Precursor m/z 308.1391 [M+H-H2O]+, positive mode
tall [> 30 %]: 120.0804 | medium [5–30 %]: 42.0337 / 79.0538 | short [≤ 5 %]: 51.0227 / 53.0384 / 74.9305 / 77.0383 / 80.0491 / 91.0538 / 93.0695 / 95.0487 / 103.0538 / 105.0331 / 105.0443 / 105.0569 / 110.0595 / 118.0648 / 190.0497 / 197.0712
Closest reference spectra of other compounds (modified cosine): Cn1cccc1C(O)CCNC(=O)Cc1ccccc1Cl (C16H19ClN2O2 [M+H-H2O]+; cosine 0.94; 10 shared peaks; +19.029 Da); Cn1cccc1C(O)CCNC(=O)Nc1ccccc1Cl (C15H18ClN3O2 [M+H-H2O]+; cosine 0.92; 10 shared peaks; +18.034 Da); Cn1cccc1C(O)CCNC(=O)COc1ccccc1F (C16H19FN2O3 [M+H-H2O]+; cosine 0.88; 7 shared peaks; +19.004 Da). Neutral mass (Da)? 325.1426. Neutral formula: C18H19N3O3. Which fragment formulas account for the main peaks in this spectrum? 120.0804 C8H10N+, 79.0538 C6H7+, 42.0337 C2H4N+. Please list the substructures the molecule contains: amide, alcohol, benzene ring. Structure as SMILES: Cn1cccc1C(O)CCNC(=O)c1cc(-c2ccccc2)on1. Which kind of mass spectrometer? Orbitrap ID-X. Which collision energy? 60% (normalized).
